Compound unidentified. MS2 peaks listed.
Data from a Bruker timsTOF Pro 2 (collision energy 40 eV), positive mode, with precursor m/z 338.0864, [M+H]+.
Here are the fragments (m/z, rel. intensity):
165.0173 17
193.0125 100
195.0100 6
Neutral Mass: 337.0784
Formula: C16H16FNO4S
Smiles: Cc1c(C(=O)N2CCOC(CC(=O)O)C2)sc2ccc(F)cc12
